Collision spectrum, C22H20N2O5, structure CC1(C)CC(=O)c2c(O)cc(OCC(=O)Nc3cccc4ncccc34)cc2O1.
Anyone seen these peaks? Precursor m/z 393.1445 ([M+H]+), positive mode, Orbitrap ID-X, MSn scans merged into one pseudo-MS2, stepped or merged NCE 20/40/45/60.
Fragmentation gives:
#1 393.145(0.25) = C22H21N2O5+
#2 185.071(0.85) = C11H9N2O+
#3 167.060(0.12) = C11H7N2+
#4 157.076(1.00) = C10H9N2+
#5 156.068(0.13) = C10H8N2+
#6 140.049(0.24)
#7 130.065(0.19) = C9H8N+
#8 129.057(0.33) = C9H7N+
